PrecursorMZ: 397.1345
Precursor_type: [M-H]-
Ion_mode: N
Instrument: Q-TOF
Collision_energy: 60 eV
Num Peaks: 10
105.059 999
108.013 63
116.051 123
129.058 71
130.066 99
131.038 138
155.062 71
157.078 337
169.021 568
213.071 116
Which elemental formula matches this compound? C20H22N4O3S
SMILES: Cc1ccc(S(=O)(=O)N(C)C)cc1NC(=O)c1cnn(-c2ccccc2C)c1
